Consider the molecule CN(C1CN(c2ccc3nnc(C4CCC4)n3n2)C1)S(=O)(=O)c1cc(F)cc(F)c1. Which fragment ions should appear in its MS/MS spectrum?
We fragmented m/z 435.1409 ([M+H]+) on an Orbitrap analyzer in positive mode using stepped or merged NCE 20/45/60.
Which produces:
short (≤ 5 %):
83.0602, 147.0664
medium (5–30 %):
407.1090
tall (> 30 %):
174.0774, 202.1087, 435.1402
